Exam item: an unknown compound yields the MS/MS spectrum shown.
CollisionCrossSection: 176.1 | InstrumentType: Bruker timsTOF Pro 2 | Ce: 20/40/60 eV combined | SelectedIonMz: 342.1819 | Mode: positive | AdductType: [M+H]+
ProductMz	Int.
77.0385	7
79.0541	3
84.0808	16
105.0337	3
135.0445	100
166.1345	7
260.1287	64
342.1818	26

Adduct [M+H]+ -> M = 342.1819 - 1.0073 = 341.1746 Da
42 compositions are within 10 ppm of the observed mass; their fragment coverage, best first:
C12H23N9OS 0.0 ppm, 100%
C16H24FN3O4 -1.4 ppm, 100%
C19H23N3O3 +2.0 ppm, 100%
Fragment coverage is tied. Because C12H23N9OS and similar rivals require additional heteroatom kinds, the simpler C19H23N3O3 is chosen (+2.0 ppm; RDBE 10).
Subformula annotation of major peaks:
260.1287 C15H18NO3+, loss of C4H6N2
166.1345 C9H16N3+, loss of C10H8O3
135.0445 C8H7O2+, loss of C11H17N3O; methylenedioxybenzyl or methoxybenzoyl
105.0337 C7H5O+, loss of C12H19N3O2
84.0808 C5H10N+, loss of C14H14N2O3
77.0385 C6H5+, loss of C13H19N3O3; phenyl
Bond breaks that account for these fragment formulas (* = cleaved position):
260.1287 *CC1CCCN1C(=O)CCc1ccc2c(c1)OCO2
166.1345 *N1CCCC1Cn1cc(C)cn1
135.0445 *Cc1ccc2c(c1)OCO2
84.0808 *CC1CCCN1*
Hence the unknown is Cc1cnn(CC2CCCN2C(=O)CCc2ccc3c(c2)OCO3)c1, corresponding to C19H23N3O3.
